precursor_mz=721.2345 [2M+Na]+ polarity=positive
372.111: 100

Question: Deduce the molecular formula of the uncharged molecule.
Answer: C17H17F2N3O3
Question: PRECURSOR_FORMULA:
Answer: C34H34F4N6NaO6+
Question: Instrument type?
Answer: Bruker timsTOF Pro 2
Question: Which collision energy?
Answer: 40 eV
